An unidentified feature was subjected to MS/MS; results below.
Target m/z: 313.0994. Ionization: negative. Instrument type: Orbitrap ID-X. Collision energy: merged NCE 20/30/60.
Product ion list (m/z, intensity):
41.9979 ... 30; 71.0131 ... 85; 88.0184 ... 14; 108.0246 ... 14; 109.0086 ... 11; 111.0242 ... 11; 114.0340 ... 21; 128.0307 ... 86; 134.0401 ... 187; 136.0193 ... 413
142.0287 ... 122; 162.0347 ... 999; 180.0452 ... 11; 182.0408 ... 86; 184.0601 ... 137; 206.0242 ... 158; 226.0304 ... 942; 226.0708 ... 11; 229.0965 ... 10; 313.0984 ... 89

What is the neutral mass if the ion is [M-H]-? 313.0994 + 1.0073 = 314.1067 Da.
27 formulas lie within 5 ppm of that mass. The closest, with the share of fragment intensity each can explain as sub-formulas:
C8H17F2N6O3P -0.3 ppm, 77%
C10H15FN8OS -2.2 ppm, 87%
C14H16F2N2O4 -3.6 ppm, 100%
Going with C14H16F2N2O4 here - most fragments fit it, -3.6 ppm off, RDBE 7.
My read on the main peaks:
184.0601 C8H10NO4-, loss of C6H5F2N
134.0401 C8H5FN-, loss of C6H10FNO4
128.0307 C6H4F2N-, loss of C8H11NO4
71.0131 C3H3O2-, loss of C11H12F2N2O2
41.9979 CNO-, loss of C13H15F2NO3; cyanate
Bond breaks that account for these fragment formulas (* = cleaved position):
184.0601 *C(=O)CC(C(=O)O)N1CCOCC1
128.0307 *Nc1ccc(F)cc1F
71.0131 *CC(*)C(=O)O
So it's O=C(CC(C(=O)O)N1CCOCC1)Nc1ccc(F)cc1F, which fits C14H16F2N2O4.
